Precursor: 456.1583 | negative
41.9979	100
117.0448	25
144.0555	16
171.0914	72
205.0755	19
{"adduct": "[M+Cl]-", "neutral_mass": "421.1903", "candidate_formulas": "C16H29F2N7S2 (-1.2 ppm), C11H30ClFN9O3P (+1.7 ppm), C26H31NS2 (-2.1 ppm), C26H23N5O (-3.2 ppm), C18H29F6NOS (+3.5 ppm); 60 CHNOPSFCl formulas within 5 ppm", "formula": "C26H23N5O", "precursor_ion": "C26H23ClN5O-", "fragments": "171.0914 C11H11N2-; 117.0448 C7H5N2-; 41.9979 CNO-", "smiles": "CC(C)C(NC(=O)c1cc(-c2cccnc2)nc2ccccc12)c1nc2ccccc2[nH]1", "instrument": "Orbitrap ID-X", "collision_energy": "NCE 60%"}
